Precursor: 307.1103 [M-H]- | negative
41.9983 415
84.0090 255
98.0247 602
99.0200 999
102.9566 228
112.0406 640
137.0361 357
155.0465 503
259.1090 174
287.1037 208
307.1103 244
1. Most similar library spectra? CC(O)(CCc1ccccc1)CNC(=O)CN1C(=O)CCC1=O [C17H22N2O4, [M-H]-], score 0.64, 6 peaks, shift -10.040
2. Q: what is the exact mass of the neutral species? 308.1172
3. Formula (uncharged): C15H17FN2O4
4. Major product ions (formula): 287.1037 C15H15N2O4-; 155.0465 C6H7N2O3-; 137.0361 C6H5N2O2-; 112.0406 C5H6NO2-; 99.0200 C3H3N2O2-; 98.0247 C4H4NO2-; 84.0090 C3H2NO2-; 41.9983 CNO-
5. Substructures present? amide; imide; methoxy; benzene ring; aryl fluoride
6. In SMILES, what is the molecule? COC(CNC(=O)CN1C(=O)CCC1=O)c1cccc(F)c1
7. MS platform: Orbitrap ID-X
8. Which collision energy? NCE 30%
